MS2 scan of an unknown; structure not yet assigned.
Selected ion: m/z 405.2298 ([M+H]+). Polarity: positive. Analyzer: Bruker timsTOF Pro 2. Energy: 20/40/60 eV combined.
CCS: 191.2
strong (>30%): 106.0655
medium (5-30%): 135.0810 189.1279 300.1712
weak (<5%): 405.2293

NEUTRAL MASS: 404.2212
PRECURSOR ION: C24H29N4O2+
FRAGMENTS: 300.1712 C17H22N3O2+, 189.1279 C13H17O+, 135.0810 C9H11O+, 106.0655 C7H8N+
FORMULA: C24H28N4O2
RDBE: 13
GROUPS: amide, methoxy, benzene ring, pyridine, pyrazole
SMILES: c1cc(NC(=O)C2(c3ccc(C)c(OC)c3)CCCC2)nn1CCc1ccncc1
NAME: 1-(3-methoxy-4-methylphenyl)-N-{1-[2-(pyridin-4-yl)ethyl]-1H-pyrazol-3-yl}cyclopentane-1-carboxamide
